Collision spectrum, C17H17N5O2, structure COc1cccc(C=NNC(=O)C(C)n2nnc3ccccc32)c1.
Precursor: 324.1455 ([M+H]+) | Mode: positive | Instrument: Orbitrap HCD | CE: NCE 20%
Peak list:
strong (>30%): 120.056 [C6H6N3+] 177.102 [C10H13N2O+] 205.097 [C11H13N2O2+] 324.146 [C17H18N5O2+]
medium (5-30%): 134.060 [C8H8NO+] 149.071 [C8H9N2O+] 151.087 [C8H11N2O+]
weak (<5%): 146.071 [C8H8N3+] 171.149 206.105 [C11H14N2O2+] 268.145
